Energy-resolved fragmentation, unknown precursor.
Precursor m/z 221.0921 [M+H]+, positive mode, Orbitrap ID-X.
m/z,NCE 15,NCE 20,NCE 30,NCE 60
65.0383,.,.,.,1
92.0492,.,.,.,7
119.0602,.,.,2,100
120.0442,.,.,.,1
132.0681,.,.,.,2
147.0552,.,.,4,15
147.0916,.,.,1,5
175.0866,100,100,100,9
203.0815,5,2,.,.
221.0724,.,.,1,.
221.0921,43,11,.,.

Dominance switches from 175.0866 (C10H11N2O+) to 119.0602 (C7H7N2+) across the collision energy range.
1. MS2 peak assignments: 175.0866 C10H11N2O+, 147.0552 C8H7N2O+, 119.0602 C7H7N2+
2. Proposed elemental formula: C11H12N2O3
3. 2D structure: CCn1c(=O)n(CC(=O)O)c2ccccc21
